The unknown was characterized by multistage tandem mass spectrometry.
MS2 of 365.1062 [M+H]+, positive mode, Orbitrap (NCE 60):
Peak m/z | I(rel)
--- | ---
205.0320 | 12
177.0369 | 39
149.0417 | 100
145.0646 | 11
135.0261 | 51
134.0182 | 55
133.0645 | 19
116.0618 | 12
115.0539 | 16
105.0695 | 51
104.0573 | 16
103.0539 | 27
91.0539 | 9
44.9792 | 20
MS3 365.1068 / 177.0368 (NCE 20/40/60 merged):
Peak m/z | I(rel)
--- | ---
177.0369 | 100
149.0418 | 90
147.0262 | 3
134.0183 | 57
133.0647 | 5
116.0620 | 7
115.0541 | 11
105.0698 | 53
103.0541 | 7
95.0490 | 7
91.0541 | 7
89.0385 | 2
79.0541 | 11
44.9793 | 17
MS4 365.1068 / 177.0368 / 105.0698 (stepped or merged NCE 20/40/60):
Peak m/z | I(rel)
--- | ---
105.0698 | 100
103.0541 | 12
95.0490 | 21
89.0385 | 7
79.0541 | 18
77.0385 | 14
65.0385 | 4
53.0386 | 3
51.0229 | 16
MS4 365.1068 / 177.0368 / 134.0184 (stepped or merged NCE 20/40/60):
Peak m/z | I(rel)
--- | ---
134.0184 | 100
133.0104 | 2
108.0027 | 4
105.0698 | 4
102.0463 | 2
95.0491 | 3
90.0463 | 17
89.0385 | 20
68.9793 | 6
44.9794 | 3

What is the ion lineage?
C19H17N4O2S+, minus C9H8N4O gives C10H9OS+, minus C2H3O gives C8H6S+
FORMULA	C19H16N4O2S
SMILES	Cc1ccc(-n2nnnc2SCc2cc(=O)oc3cc(C)ccc23)cc1
